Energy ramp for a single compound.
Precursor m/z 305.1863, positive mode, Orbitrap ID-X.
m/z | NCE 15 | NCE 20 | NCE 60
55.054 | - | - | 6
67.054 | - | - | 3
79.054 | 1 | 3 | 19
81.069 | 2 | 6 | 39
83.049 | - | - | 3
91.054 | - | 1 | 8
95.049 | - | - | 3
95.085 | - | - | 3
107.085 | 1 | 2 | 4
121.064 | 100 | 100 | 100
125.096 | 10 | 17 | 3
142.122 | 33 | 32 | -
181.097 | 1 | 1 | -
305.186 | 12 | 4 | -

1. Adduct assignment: [M+H]+
2. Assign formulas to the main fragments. 142.122 C8H16NO+, 125.096 C8H13O+, 121.064 C8H9O+, 81.069 C6H9+, 79.054 C6H7+
3. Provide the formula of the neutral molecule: C17H24N2O3
4. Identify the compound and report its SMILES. COc1ccc(CNC(=O)NC2CCC23CCOCC3)cc1
